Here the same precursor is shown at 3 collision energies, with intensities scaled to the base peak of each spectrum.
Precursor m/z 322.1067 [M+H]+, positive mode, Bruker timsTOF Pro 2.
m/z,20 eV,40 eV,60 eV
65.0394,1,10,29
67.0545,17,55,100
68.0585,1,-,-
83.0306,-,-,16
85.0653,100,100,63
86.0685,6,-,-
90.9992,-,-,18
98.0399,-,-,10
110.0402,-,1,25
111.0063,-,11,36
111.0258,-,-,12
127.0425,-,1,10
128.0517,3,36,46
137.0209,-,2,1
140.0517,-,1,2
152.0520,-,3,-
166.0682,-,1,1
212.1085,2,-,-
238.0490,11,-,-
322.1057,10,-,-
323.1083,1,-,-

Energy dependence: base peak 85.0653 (C5H9O+) at low CE -> 67.0545 (C5H7+) at high CE.
FRAGMENTS: 238.0490 C9H8F4NO2+, 111.0063 C3H2F3O+, 110.0402 C6H5FN+, 90.9992 C3HF2O+, 85.0653 C5H9O+, 67.0545 C5H7+
FORMULA: C14H15F4NO3
NAME: 3,3,3-trifluoro-N-{5-fluoro-2-[(oxolan-2-yl)methoxy]phenyl}propanamide
SMILES: O=C(CC(F)(F)F)Nc1cc(F)ccc1OCC1CCCO1
